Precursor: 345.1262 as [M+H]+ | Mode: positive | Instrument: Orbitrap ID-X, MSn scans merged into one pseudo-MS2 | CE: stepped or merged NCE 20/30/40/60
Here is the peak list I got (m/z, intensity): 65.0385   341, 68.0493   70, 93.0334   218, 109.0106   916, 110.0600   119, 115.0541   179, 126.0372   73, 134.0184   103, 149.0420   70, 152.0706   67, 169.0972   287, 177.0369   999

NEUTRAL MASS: 344.1195
FORMULA: C18H20N2O3S
RDBE: 10
SMILES: Cc1noc(C)c1CCC(=O)NCC(c1ccsc1)c1ccco1
